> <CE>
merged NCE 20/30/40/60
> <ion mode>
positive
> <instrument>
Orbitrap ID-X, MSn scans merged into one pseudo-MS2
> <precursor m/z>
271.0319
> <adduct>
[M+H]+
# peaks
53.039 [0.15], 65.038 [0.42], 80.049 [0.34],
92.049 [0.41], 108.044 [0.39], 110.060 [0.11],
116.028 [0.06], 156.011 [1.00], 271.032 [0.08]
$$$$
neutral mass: 270.0245
candidate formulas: C9H10N4O2S2 (+0.4 ppm), C16H8ClFO (-0.5 ppm), C8H10Cl2F2N4 (-1.6 ppm), C6H11FN4O3S2 (-3.8 ppm); 22 CHNOPSFCl formulas within 5 ppm
formula: C9H10N4O2S2
fragments: 156.011 C6H6NO2S+; 116.028 C3H6N3S+; 92.049 C6H6N+
smiles: Cc1nnc(NS(=O)(=O)c2ccc(N)cc2)s1
name: sulfamethizole
